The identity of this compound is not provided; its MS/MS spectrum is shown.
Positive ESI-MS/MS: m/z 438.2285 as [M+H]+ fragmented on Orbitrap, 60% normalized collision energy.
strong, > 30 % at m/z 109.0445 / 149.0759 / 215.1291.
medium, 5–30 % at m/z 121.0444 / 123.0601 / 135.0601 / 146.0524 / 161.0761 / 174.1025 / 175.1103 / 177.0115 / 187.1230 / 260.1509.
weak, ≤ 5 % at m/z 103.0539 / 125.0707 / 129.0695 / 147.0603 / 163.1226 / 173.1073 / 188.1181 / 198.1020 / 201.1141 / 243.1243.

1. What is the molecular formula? C24H28FN5O2
2. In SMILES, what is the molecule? Cc1cc(C)nc(-n2nc(C)c(CC(=O)NC3(c4ccc(F)cc4)CCOCC3)c2C)n1
